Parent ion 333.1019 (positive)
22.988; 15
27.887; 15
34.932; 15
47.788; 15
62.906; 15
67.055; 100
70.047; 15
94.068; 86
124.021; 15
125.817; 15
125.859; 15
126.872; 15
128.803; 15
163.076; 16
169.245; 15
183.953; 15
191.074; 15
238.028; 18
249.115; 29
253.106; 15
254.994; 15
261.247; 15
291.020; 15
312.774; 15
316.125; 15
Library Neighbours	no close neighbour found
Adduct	[M+H]+
Formula	C15H16N4O3S
Fragments	253.106 C14H13N4O+, 124.021 C6H6NS+, 67.055 C5H7+
Smiles	CS(=O)(=O)Nc1cccc(-c2noc(C3(C#N)CCCC3)n2)c1
Instrument	Bruker timsTOF Pro 2
Collision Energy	40 eV
Ccs	192.7
